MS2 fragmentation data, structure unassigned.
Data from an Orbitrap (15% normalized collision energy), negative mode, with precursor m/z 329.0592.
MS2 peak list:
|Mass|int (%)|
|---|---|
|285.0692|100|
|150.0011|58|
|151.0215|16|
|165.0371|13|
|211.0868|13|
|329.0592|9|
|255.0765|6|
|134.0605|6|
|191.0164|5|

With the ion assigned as [M-H]-, the free molecule has mass 329.0592 + 1.0073 = 330.0665.
48 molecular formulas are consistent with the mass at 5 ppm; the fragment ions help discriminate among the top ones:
C13H18ClF3O2S -1.0 ppm, 62%
C16H14N2O4S -2.9 ppm, 100%
C10H13F3N2O7 -3.1 ppm, 78%
C8H16ClFN6O3S -3.8 ppm, 73%
Most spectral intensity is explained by C16H14N2O4S; it sits at -2.9 ppm with RDBE 11.
How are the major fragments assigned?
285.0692 C15H13N2O2S-, loss of carbon dioxide (CO2)
191.0164 C10H7O2S-, loss of C6H6N2O2
151.0215 C8H7OS-, loss of C8H6N2O3
150.0011 C7H4NOS-, loss of C9H9NO3
134.0605 C8H8NO-, loss of C8H5NO3S
Product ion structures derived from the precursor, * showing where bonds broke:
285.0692 *c1cccnc1SCC(=O)Nc1ccc(C(C)=O)cc1
134.0605 *Nc1ccc(C(C)=O)cc1
Annotation: CC(=O)c1ccc(NC(=O)CSc2ncccc2C(=O)O)cc1, C16H14N2O4S
